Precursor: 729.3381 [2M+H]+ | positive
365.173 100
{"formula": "C19H20N6O2", "fragments": "365.173 C19H21N6O2+", "instrument": "Bruker timsTOF Pro 2", "collision_energy": "20 eV", "ccs": "258.9"}
